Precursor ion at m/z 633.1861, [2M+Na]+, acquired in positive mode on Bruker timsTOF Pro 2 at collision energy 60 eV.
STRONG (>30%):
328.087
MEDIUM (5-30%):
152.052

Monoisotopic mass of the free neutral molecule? 305.0987. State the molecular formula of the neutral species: C12H14F3N3O3. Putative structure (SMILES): COC1(C(F)(F)F)CN(C(=O)c2cc3n(n2)CCCO3)C1.
